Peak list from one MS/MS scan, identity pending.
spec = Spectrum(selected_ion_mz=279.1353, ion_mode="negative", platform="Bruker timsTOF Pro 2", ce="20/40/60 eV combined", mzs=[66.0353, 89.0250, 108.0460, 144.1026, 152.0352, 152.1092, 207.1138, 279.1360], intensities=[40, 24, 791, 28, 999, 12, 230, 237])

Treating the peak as [M-H]- leaves a neutral of 279.1353 + 1.0073 = 280.1426 Da.
For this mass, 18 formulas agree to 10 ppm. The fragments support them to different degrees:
C14H20N2O4 +1.0 ppm, 100%
C8H21N6O3P +4.6 ppm, 100%
C12H19F3N2O2 +9.7 ppm, 88%
Coverage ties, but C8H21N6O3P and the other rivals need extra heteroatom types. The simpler C14H20N2O4 is right (+1.0 ppm; RDBE 6).
Which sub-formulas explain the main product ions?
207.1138 C11H15N2O2-, loss of C3H4O2
152.0352 C7H6NO3-, loss of C7H13NO
108.0460 C6H6NO-, loss of C8H13NO3
66.0353 C4H4N-, loss of C10H15NO4
Pieces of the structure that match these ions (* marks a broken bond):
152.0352 *OC(=O)c1ccc(C)[nH]c1=O
108.0460 *c1ccc(C)[nH]c1=O
It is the C14H20N2O4 compound drawn as Cc1ccc(C(=O)OC(C)C(=O)NC(C)(C)C)c(=O)[nH]1.
